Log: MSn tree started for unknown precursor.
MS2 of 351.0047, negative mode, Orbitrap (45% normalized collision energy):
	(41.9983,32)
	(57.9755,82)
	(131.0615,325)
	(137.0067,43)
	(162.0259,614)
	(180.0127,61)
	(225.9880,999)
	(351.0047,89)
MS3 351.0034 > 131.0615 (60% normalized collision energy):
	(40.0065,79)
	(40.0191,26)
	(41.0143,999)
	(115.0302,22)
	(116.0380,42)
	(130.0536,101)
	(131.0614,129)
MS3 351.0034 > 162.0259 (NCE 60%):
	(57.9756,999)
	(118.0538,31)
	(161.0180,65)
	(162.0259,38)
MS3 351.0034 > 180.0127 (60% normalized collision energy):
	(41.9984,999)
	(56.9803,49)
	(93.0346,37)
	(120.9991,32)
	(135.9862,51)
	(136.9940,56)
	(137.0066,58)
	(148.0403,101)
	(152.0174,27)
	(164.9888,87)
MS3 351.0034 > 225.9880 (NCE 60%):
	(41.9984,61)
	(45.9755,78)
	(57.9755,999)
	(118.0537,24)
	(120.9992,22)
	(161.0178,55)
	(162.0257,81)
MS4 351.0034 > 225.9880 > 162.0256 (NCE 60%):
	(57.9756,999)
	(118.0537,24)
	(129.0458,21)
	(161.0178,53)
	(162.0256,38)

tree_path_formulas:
C15H12ClN2O2S2- -(C7H5ClO2S2)-> C8H7N2-
C15H12ClN2O2S2- -(C7H6ClO2S)-> C8H6N2S-
C15H12ClN2O2S2- -(C7H6ClNS)-> C8H6NO2S-
C15H12ClN2O2S2- -(C7H6Cl)-> C8H6N2O2S2- -(O2S)-> C8H6N2S-
Question: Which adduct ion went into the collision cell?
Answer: [M-H]-
Question: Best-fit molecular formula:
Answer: C15H13ClN2O2S2
Question: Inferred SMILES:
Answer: Cc1ccc2c(c1)NC(SCc1ccccc1Cl)=NS2(=O)=O
